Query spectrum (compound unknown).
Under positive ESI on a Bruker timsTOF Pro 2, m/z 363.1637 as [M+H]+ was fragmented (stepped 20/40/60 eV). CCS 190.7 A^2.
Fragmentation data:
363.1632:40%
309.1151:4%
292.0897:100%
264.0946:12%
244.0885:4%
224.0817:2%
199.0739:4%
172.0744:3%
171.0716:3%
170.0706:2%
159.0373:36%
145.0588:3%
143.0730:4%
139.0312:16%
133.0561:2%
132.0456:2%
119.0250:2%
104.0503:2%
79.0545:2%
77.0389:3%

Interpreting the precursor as [M+H]+ gives M = 363.1637 - 1.0073, i.e. 362.1564 Da.
78 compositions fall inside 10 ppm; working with C18H20F2N4O2 (+2.7 ppm; RDBE 10).
So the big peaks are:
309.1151 C17H14FN4O+, loss of CH7FO
292.0897 C14H12F2N3O2+, loss of C4H9N
264.0946 C13H12F2N3O+, loss of C5H9NO
244.0885 C13H11FN3O+, loss of C5H10FNO
159.0373 C6H5F2N2O+, loss of C12H16N2O
Which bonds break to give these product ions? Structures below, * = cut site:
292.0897 *C(=O)c1ccc(C)c(NC(=O)c2ccnn2CC(F)F)c1
264.0946 *c1ccc(C)c(NC(=O)c2ccnn2CC(F)F)c1
159.0373 *C(=O)c1ccnn1CC(F)F
Formula C18H20F2N4O2 - structure Cc1ccc(C(=O)NCC2CC2)cc1NC(=O)c1ccnn1CC(F)F.
